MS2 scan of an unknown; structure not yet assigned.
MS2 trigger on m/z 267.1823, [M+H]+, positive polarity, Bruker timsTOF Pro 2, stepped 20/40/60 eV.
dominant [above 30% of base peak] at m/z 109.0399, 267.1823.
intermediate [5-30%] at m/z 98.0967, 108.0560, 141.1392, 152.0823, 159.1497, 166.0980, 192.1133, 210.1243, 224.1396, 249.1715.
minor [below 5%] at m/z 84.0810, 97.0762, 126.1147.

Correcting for [M+H]+, the parent compound comes out at 267.1823 - 1.0073 = 266.1750 Da.
Against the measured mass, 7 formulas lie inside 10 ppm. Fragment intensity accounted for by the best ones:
C10H23FN4O3 -1.5 ppm, 11%
C13H22N4O2 +2.8 ppm, 99%
C11H27N2O3P -3.4 ppm, 11%
C8H23ClN8 +6.0 ppm, 26%
C10H26N4O2S -9.9 ppm, 11%
The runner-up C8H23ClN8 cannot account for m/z 249.1715, which C13H22N4O2 explains as C13H21N4O+.
Fragment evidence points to C13H22N4O2; deviation +2.8 ppm, 5 rings plus double bonds.
Peak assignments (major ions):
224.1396 C11H18N3O2+, loss of C2H5N
210.1243 C10H16N3O2+, loss of C3H7N
192.1133 C10H14N3O+, loss of C3H9NO
152.0823 C7H10N3O+, loss of C6H13NO
141.1392 C8H17N2+, loss of C5H6N2O2
109.0399 C5H5N2O+, loss of C8H18N2O
108.0560 C5H6N3+, loss of C8H17NO2
Substructure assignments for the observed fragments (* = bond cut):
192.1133 *CCN(C(=O)c1cc(C)n[nH]1)C(C)C*
141.1392 *C(C)CN1CCN(*)C(C)C1
109.0399 *C(=O)c1cc(C)n[nH]1
Pretty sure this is Cc1cc(C(=O)N2CCN(CC(C)O)CC2C)[nH]n1 - formula checks out as C13H22N4O2.
